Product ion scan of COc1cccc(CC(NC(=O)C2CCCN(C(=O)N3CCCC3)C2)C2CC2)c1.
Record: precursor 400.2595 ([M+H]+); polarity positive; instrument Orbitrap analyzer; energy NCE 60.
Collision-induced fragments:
strong (>30%): 98.0596 121.0644
medium (5-30%): 55.0540 67.0539 84.0804 91.0538 112.0753 180.1130
